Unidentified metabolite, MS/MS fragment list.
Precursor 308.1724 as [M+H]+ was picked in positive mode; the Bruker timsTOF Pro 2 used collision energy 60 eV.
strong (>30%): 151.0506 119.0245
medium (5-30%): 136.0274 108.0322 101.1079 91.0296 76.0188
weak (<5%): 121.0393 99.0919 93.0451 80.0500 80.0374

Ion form [M+H]+; neutral M computed as 308.1724 - 1.0073 = 307.1651.
Within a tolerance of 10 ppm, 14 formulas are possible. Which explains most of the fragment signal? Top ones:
C14H21N5O3 +2.2 ppm, 100%
C12H23F2N5S +2.9 ppm, 53%
C9H22ClN9O +5.0 ppm, 53%
C12H18FN9 -5.8 ppm, 63%
Alternative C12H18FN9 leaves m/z 151.0506 unexplained; C14H21N5O3 annotates it as C7H7N2O2+.
Most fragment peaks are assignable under C14H21N5O3, so it is kept (+2.2 ppm, RDBE 7).
Explained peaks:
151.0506 C7H7N2O2+, loss of C7H15N3O
119.0245 C6H3N2O+, loss of C8H19N3O2
101.1079 C5H13N2+, loss of C9H9N3O3
91.0296 C5H3N2+, loss of C9H19N3O3
76.0188 C5H2N+, loss of C9H20N4O3
Correct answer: COc1cc(NC(=O)NCC(=O)N2CCN(C)CC2)ccn1 with formula C14H21N5O3
